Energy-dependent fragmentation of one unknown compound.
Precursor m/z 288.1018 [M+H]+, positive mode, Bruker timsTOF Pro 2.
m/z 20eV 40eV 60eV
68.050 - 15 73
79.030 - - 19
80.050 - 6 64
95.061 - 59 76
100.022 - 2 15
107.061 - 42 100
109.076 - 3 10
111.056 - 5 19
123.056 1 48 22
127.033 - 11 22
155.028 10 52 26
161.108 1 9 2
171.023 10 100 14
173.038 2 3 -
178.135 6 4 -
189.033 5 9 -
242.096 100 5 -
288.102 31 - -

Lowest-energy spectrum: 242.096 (C10H16N3O2S+) on top. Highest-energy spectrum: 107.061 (C6H7N2+) on top.
Fragments: 242.096 C10H16N3O2S+, 171.023 C6H7N2O2S+, 155.028 C6H7N2OS+, 127.033 C5H7N2S+, 107.061 C6H7N2+, 95.061 C5H7N2+, 80.050 C5H6N+, 79.030 C4H3N2+
Formula: C11H17N3O4S
Smiles: CC(C)C(NS(=O)(=O)c1cnc2n1CCC2)C(=O)O
